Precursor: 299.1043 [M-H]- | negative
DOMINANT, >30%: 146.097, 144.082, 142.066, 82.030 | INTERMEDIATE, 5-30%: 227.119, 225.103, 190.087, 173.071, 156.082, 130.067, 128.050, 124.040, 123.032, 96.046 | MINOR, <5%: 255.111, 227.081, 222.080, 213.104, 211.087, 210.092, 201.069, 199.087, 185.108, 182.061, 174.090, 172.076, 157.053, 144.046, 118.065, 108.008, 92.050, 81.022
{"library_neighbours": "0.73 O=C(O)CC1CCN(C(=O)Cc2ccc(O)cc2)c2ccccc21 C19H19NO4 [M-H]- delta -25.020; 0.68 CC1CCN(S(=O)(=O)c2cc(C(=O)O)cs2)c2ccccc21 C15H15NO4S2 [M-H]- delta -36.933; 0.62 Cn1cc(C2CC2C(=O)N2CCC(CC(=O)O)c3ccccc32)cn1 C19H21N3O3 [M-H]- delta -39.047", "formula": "C16H16N2O4", "precursor_ion": "C16H15N2O4-", "groups": "carboxylic acid, amide, benzene ring", "smiles": "Cc1ocnc1C(=O)N1CCC(CC(=O)O)c2ccccc21", "instrument": "Bruker timsTOF Pro 2", "collision_energy": "40 eV", "ccs": "170.4"}
